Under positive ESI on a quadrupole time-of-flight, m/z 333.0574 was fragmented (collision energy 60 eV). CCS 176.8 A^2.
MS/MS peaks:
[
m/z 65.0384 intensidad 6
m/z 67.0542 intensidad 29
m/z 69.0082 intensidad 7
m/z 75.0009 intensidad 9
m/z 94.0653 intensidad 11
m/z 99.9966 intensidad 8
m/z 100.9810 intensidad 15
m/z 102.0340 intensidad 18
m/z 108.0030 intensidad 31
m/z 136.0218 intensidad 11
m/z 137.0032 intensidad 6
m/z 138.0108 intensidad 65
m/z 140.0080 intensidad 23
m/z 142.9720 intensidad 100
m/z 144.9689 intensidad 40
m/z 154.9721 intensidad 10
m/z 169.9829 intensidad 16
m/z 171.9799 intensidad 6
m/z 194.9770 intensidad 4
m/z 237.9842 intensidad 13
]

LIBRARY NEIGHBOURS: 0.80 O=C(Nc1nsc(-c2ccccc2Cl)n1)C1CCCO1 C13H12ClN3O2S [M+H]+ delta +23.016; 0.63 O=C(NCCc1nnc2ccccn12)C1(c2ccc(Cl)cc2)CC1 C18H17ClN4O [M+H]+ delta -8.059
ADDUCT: [M+H]+
FORMULA: C15H13ClN4OS
GROUPS: amide; nitrile; benzene ring; aryl chloride
SMILES: N#CC1(C(=O)Nc2nsc(-c3ccccc3Cl)n2)CCCC1
NAME: N-[5-(2-chlorophenyl)-1,2,4-thiadiazol-3-yl]-1-cyanocyclopentane-1-carboxamide
